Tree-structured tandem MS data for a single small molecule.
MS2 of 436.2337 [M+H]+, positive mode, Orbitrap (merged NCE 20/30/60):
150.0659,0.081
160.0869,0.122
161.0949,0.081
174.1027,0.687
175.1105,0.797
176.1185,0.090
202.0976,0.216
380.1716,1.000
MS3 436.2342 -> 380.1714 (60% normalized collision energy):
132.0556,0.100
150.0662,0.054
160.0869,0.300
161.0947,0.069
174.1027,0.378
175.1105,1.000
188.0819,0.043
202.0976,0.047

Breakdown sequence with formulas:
C24H30N5O3+ -(C4H8)-> C20H22N5O3+
{"formula": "C24H29N5O3", "smiles": "Cc1nn(C(C)(C)C)c2nc(C(C)C)cc(C(=O)Nc3ccc4c(c3)OCC(=O)N4C)c12"}
